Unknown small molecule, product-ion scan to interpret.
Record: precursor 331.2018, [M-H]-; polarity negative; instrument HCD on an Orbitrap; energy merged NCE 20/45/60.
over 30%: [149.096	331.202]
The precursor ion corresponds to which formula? C19H27N2O3-
What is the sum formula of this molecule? C19H28N2O3
Note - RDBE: 7
Substructures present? amide, benzene ring
Structure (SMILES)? Cc1ccc(C(C)C)c(OCC(=O)NNC(=O)C2CCCCC2)c1
